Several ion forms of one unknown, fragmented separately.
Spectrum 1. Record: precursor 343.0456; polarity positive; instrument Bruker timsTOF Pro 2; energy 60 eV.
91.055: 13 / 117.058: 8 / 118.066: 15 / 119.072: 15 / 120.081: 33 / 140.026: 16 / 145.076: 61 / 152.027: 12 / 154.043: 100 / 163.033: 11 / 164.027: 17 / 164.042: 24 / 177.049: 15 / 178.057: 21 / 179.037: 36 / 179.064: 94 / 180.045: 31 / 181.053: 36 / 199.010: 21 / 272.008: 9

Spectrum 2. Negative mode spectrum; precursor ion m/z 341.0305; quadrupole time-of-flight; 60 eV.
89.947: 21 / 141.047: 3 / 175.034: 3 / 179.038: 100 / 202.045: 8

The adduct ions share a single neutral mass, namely 342.0383 from 343.0456 as [M+H]+, 342.0378 from 341.0305 as [M-H]-.
{"formula": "C13H15ClN4OS2", "fragments": "from the [M-H]- precursor, 202.045 C10H8N3S-, 141.047 C8H10Cl-", "smiles": "Cc1cc(C)c(Nc2nnc(SCCC(N)=O)s2)c(Cl)c1"}
